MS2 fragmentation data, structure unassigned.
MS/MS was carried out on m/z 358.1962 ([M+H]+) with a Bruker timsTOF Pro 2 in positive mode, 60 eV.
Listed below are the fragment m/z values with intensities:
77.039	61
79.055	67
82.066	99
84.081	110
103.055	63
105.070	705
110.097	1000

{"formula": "C20H27N3OS", "smiles": "Cc1csc(C2CCCCN2C(C)C(=O)NC(C)c2ccccc2)n1"}
